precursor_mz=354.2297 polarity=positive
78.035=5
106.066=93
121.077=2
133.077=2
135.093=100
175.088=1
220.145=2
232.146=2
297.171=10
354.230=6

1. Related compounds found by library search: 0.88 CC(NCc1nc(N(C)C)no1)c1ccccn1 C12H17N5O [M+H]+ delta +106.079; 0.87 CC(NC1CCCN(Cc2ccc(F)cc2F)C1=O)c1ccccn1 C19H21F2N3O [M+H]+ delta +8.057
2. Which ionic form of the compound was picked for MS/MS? [M+H]+
3. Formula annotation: C20H27N5O
4. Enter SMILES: CC(NCC1CCC(=O)N(C2CC2)C1c1cnn(C)c1)c1ccccn1
5. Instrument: Bruker timsTOF Pro 2
6. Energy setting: stepped 20/40/60 eV
7. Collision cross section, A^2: 184.7
